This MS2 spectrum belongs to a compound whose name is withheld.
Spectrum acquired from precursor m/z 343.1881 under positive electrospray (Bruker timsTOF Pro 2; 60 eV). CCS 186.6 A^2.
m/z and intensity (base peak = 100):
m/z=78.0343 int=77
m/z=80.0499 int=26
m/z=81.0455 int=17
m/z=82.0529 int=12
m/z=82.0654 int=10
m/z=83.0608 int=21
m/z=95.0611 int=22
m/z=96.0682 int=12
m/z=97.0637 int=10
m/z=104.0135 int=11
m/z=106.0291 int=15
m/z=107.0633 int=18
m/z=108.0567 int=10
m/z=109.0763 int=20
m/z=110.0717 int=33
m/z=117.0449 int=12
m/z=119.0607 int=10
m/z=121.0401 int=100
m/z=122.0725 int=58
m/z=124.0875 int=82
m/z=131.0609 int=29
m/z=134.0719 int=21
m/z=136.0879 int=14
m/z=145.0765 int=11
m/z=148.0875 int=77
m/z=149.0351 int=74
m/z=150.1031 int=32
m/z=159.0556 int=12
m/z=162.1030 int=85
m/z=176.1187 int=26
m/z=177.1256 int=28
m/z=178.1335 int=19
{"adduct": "[M+H]+", "neutral_mass": "342.1804", "precursor_ion": "C17H23N6O2+", "fragments": "162.1030 C9H12N3+; 124.0875 C6H10N3+; 121.0401 C6H5N2O+", "formula": "C17H22N6O2", "rdbe": "10", "groups": "amide; aniline nitrogen; pyridine; piperidine; pyrazole", "name": "N5-[1-(1,3-dimethyl-1H-pyrazol-5-yl)piperidin-3-yl]pyridine-2,5-dicarboxamide", "smiles": "Cc1cc(N2CCCC(NC(=O)c3ccc(C(N)=O)nc3)C2)n(C)n1"}
